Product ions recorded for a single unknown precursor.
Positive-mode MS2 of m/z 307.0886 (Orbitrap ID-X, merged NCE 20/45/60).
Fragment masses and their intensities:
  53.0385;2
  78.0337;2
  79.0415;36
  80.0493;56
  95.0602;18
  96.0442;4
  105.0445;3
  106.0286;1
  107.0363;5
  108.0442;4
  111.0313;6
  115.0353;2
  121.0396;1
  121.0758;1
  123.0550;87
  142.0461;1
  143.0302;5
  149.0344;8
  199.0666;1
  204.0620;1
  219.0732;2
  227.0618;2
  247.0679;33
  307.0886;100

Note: [M+H]+ assumed; M = 307.0886 - 1.0073 = 306.0813 Da.
Taking C15H12F2N2O3 from the 35 candidates at 5 ppm (-0.9 ppm error, RDBE 10).
Subformula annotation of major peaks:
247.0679 C13H9F2N2O+, loss of acetic acid (C2H4O2)
123.0550 C6H7N2O+, loss of C9H6F2O2
108.0442 C6H6NO+, loss of C9H7F2NO2
107.0363 C6H5NO+, loss of C9H8F2NO2
95.0602 C5H7N2+, loss of C10H6F2O3
80.0493 C5H6N+, loss of C10H7F2NO3
79.0415 C5H5N+, loss of C10H8F2NO3
Substructures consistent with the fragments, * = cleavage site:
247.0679 *C(NC(=O)c1ccncc1)c1ccc(F)cc1F
123.0550 *NC(=O)c1ccncc1
108.0442 *C(=O)c1ccncc1
107.0363 *C(=O)c1ccncc1
Best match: O=C(O)CC(NC(=O)c1ccncc1)c1ccc(F)cc1F [C15H12F2N2O3]
